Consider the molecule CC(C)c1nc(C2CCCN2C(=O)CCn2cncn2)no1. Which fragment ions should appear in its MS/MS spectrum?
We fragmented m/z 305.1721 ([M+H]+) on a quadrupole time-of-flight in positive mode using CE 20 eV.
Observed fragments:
70.066[63](C4H8N+) 124.051[595](C5H6N3O+) 124.076[184](C7H10NO+) 182.129[46](C9H16N3O+) 236.140[999](C12H18N3O2+) 287.162[59](C14H19N6O+) 305.172[552](C14H21N6O2+)
